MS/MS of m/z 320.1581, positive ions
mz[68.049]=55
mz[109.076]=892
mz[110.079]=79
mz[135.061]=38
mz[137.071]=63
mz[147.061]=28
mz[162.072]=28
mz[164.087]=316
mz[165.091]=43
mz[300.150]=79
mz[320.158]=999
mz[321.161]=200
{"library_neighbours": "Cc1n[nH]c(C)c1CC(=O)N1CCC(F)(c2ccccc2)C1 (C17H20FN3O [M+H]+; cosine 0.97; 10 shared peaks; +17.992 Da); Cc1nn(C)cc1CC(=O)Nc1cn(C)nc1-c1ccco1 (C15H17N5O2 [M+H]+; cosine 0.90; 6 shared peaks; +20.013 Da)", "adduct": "[M+H]+", "formula": "C17H19F2N3O", "smiles": "Cc1n[nH]c(C)c1CC(=O)N1CCC(F)(c2ccccc2F)C1", "instrument": "Bruker timsTOF Pro 2", "collision_energy": "20/40/60 eV combined", "ccs": "182.9"}
